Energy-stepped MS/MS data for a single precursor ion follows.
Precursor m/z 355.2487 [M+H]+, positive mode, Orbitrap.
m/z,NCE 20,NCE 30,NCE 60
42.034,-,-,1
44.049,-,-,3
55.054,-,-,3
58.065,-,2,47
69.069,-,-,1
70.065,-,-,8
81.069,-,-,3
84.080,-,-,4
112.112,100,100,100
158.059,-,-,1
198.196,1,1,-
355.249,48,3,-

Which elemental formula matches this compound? C21H30N4O
Putative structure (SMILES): Cc1ccc2[nH]c(C(=O)N3CCN(CC4CCCCN4C)CC3)cc2c1
